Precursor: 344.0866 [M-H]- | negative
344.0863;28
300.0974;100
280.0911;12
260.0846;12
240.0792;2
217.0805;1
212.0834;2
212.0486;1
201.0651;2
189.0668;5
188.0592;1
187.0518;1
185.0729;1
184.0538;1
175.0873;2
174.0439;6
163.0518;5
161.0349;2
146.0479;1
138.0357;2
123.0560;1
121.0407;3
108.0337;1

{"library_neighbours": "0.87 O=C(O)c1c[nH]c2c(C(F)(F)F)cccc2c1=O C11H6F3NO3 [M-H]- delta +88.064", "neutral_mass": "345.0936", "formula": "C14H14F3N3O4", "fragments": "300.0974 C13H13F3N3O2-; 260.0846 C13H11FN3O2-; 189.0668 C10H9N2O2-; 174.0439 C9H6N2O2-; 163.0518 C8H7N2O2-", "smiles": "O=C(O)c1ccc(C(=O)NC2CCCN(CC(F)(F)F)C2=O)nc1", "instrument": "Bruker timsTOF Pro 2", "collision_energy": "stepped 20/40/60 eV", "ccs": "186.8"}
